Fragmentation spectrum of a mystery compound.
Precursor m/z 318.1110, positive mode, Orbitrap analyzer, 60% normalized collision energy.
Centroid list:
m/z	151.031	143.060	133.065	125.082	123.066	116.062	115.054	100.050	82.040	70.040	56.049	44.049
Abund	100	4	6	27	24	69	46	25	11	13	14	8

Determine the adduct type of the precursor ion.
[M+H]+
Calc. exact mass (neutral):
317.1043
Assigned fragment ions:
151.031 C9H8Cl+; 125.082 C5H9N4+; 123.066 C5H7N4+; 116.062 C9H8+; 115.054 C9H7+; 82.040 C3H4N3+; 70.040 C2H4N3+; 56.049 C3H6N+
From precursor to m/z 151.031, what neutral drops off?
C6H9N5O
Chemical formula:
C15H16ClN5O
Calculate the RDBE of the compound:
10
Which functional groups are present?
urea; benzene ring; aryl chloride
Elucidated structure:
O=C(NC1CCc2c(Cl)cccc21)N1CCn2cnnc2C1
